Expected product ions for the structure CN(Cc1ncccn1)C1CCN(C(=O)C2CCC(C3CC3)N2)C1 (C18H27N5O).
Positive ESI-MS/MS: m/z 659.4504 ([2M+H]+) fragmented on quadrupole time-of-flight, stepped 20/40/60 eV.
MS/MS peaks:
#mz,relative abundance
330.230,100
110.097,38
193.147,23
189.140,7
Ion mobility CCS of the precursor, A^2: 271.1
